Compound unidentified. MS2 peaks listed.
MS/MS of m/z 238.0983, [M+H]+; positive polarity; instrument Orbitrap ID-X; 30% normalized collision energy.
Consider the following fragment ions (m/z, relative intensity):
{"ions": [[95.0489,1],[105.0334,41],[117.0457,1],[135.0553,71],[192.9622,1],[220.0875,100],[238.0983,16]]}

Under [M+H]+, neutral M equals 238.0983 - 1.0073 = 237.0910 Da.
Considering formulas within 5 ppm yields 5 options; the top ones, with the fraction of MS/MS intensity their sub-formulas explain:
C11H12FN3O2 -1.4 ppm, 53%
C14H11N3O +3.4 ppm, 99%
C12H16NO2P -3.6 ppm, 19%
Taking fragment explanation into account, C14H11N3O ranks highest (+3.4 ppm; RDBE 11).
With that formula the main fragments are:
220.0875 C14H10N3+, loss of water (H2O)
105.0334 C7H5O+, loss of C7H7N3; benzoyl
Substructures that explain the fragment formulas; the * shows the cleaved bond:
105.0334 *C(=O)c1ccccc1
The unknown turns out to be OAC1; its formula is C14H11N3O and its SMILES is O=C(Nc1cc2cc[nH]c2cn1)c1ccccc1.
